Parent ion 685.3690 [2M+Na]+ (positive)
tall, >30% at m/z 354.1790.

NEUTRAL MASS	331.1896
FORMULA	C18H25N3O3
FRAGMENTS	354.1790 C18H25N3NaO3+
INSTRUMENT	Bruker timsTOF Pro 2
COLLISION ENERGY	stepped 20/40/60 eV
CCS	275.4
